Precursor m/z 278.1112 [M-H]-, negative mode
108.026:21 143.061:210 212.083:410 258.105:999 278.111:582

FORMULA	C14H15F2N3O
NEUTRAL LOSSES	FH (hydrogen fluoride) to 258.105
RDBE	8
SMILES	CC(F)(F)C(=O)NCCNc1ccc2ccccc2n1
INSTRUMENT	Bruker timsTOF Pro 2
COLLISION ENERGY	20 eV
CCS	165.6
